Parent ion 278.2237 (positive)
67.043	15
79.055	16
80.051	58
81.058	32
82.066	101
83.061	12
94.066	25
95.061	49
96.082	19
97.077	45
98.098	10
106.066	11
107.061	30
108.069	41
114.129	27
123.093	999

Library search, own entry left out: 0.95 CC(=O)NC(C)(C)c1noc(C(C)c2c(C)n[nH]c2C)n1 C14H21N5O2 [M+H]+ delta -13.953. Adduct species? [M+H]+. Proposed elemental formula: C16H27N3O. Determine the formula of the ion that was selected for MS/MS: C16H28N3O+. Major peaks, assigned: 123.093 C7H11N2+, 108.069 C6H8N2+, 107.061 C6H7N2+, 97.077 C5H9N2+, 95.061 C5H7N2+, 82.066 C5H8N+, 81.058 C5H7N+, 80.051 C5H6N+. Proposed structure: CCC1CCCN(C(=O)CC(C)c2c(C)n[nH]c2C)C1. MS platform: Bruker timsTOF Pro 2. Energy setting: 60 eV.
